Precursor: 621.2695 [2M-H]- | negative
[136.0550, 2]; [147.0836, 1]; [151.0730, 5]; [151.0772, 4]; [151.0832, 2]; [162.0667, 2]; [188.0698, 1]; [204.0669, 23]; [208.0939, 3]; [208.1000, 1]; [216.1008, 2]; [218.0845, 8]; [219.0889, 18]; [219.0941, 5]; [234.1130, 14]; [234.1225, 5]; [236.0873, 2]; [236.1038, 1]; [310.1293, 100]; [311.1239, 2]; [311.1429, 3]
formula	C15H21NO6
precursor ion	C30H41N2O12-
fragments	310.1293 C15H20NO6-, 234.1130 C13H16NO3-, 204.0669 C11H10NO3-, 151.0772 C9H11O2-
groups	carboxylic acid, amide, methoxy, benzene ring
smiles	COCCN(CC(=O)O)C(=O)c1cc(OC)c(C)c(OC)c1
instrument	Bruker timsTOF Pro 2
collision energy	20/40/60 eV combined
ccs	248.8
